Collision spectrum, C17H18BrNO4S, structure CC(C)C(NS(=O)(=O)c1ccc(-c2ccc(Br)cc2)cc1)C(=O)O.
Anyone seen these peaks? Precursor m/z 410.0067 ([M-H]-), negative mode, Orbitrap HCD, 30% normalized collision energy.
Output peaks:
[
294.9419(100) <C12H8BrO2S->
309.9528(40) <C12H9BrNO2S->
246.9751(15)
78.9182(12)
410.0056(10) <C17H17BrNO4S->
]
